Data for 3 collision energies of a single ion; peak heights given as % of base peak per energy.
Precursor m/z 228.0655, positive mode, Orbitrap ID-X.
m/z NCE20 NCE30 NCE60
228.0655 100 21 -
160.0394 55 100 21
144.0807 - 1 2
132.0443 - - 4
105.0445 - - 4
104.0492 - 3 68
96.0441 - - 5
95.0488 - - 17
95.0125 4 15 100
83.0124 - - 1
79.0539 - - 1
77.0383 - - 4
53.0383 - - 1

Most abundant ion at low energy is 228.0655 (C13H10NO3+); at high energy it is 95.0125 (C5H3O2+).
Which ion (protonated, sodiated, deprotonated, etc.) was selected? [M+H-H2O]+. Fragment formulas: 160.0394 C9H6NO2+, 104.0492 C7H6N+, 95.0488 C6H7O+, 95.0125 C5H3O2+. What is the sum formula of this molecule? C13H11NO4. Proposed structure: Cc1cccc(C(=O)O)c1NC(=O)c1ccco1.
